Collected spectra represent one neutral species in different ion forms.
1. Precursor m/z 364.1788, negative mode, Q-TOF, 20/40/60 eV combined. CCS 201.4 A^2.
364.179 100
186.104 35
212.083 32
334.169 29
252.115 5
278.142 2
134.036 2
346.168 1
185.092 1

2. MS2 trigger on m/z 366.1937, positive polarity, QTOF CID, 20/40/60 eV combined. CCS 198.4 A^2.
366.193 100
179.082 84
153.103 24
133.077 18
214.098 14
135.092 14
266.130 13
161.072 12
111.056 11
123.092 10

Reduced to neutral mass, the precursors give 365.1861 from 364.1788 as [M-H]-, 365.1864 from 366.1937 as [M+H]+.
Top-ranked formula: C20H23N5O2
Which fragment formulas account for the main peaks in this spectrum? from the [M-H]- precursor, 334.169 C19H20N5O-; 252.115 C15H14N3O-; 212.083 C12H10N3O-; 186.104 C11H12N3-
Structural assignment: C1COC(c2nccn2C)C1C(=O)Nc1cc(-c2cc(C)cc(C)c2)n[nH]1
